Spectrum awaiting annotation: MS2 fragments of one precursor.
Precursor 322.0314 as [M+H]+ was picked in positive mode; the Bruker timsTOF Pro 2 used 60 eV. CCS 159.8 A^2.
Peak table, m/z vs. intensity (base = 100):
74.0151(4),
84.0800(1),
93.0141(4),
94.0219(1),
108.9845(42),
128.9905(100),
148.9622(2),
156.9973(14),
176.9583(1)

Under [M+H]+, neutral M equals 322.0314 - 1.0073 = 321.0241 Da.
83 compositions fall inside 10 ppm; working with C12H13ClFNO4S (+1.1 ppm; RDBE 6).
Assign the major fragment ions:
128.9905 C6H3ClF+, loss of C6H11NO4S
108.9845 C6H2Cl+, loss of C6H12FNO4S
93.0141 C6H2F+, loss of C6H12ClNO4S
74.0151 C6H2+, loss of C6H12ClFNO4S
Structural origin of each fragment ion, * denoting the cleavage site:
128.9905 *c1cc(F)ccc1Cl
108.9845 *c1ccc(Cl)c(*)c1
93.0141 *c1ccc(F)cc1*
Result: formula C12H13ClFNO4S, SMILES CC1(C(=O)O)CCN(S(=O)(=O)c2cc(F)ccc2Cl)C1
